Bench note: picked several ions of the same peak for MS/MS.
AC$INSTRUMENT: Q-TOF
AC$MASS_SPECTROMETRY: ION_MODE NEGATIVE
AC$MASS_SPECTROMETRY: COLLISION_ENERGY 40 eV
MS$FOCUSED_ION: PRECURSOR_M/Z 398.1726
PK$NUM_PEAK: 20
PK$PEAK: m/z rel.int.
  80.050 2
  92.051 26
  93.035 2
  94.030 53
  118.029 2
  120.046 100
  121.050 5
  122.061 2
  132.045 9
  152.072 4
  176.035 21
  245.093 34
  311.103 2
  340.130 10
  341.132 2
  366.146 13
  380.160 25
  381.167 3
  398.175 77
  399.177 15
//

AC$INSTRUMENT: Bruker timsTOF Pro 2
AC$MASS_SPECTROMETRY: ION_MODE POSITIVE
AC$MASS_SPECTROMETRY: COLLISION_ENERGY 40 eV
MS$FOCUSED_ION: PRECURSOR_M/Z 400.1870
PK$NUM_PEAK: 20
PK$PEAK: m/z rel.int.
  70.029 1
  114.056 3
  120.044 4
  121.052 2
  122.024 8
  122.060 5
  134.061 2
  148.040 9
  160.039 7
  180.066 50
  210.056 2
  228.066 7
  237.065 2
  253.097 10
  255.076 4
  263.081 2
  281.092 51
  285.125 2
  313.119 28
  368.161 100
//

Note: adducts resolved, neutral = 399.1799 from 398.1726 as [M-H]-, 399.1797 from 400.1870 as [M+H]+.
formula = C21H25N3O5
fragments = from the [M+H]+ precursor, 368.161 C20H22N3O4+; 313.119 C17H17N2O4+; 281.092 C16H13N2O3+; 253.097 C15H13N2O2+; 180.066 C9H10NO3+
smiles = COCCn1cc(C(=O)Nc2cccc(C(=O)N3CCOCC3)c2C)ccc1=O
name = 1-(2-methoxyethyl)-N-[2-methyl-3-(morpholine-4-carbonyl)phenyl]-6-oxo-1,6-dihydropyridine-3-carboxamide
